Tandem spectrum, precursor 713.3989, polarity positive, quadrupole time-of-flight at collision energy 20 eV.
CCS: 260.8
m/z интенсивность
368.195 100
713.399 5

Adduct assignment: [2M+Na]+
Predicted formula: C19H27N3O3
